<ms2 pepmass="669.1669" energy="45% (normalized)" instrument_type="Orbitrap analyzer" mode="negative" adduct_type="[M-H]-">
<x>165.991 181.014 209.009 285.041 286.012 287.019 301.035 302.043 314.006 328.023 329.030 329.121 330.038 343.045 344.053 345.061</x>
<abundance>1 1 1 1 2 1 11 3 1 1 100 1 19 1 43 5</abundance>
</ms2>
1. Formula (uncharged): C29H34O18
2. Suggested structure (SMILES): COc1cc(-c2oc3c(OC)c(O)cc(O)c3c(=O)c2OC2OC(CO)C(O)C(O)C2OC2OC(CO)C(O)C(O)C2O)ccc1O
3. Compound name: Limocitrin 3-O-sophoroside
